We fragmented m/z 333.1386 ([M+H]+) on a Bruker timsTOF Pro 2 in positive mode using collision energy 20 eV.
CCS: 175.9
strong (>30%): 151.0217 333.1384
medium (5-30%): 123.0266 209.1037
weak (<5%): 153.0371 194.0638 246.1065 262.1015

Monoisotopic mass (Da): 332.1307. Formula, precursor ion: C16H21N4O2S+. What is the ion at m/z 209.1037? C9H13N4O2+. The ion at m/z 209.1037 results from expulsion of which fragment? C7H8S. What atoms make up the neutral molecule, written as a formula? C16H20N4O2S. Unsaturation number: 9. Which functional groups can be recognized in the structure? amide, morpholine, thiophene. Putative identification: 4-(3-cyclopropylthiophene-2-carbonyl)-2-(3-ethyl-1H-1,2,4-triazol-5-yl)morpholine. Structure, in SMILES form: CCc1n[nH]c(C2CN(C(=O)c3sccc3C3CC3)CCO2)n1.
